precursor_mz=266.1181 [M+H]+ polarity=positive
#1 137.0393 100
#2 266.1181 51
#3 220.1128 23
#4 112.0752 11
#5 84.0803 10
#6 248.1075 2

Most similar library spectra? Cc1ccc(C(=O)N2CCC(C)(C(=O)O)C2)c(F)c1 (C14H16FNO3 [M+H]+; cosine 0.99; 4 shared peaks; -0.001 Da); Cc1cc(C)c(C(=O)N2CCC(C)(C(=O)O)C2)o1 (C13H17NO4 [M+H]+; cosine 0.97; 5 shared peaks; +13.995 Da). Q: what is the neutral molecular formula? C14H16FNO3. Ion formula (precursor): C14H17FNO3+. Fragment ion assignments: 220.1128 C13H15FNO+; 137.0393 C8H6FO+; 112.0752 C6H10NO+; 84.0803 C5H10N+. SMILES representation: Cc1ccc(C(=O)N2CCC(C)(C(=O)O)C2)cc1F. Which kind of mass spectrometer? Orbitrap ID-X. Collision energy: NCE 20%.
